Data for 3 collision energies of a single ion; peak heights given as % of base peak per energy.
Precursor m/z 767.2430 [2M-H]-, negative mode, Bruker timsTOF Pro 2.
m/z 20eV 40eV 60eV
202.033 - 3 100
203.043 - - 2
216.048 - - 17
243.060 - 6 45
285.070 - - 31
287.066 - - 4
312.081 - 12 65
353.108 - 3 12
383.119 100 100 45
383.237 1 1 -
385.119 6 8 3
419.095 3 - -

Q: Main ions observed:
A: 383.119 C19H19N4O3S-; 312.081 C16H14N3O2S-; 285.070 C15H13N2O2S-
Q: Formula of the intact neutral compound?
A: C19H20N4O3S
Q: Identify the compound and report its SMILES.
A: c12c(C(=O)NC3CN(C(C)=O)C3)cc(-c3cc(C)sc3C)nc1onc2C
Q: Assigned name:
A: N-(1-acetylazetidin-3-yl)-6-(2,5-dimethylthiophen-3-yl)-3-methyl-[1,2]oxazolo[5,4-b]pyridine-4-carboxamide
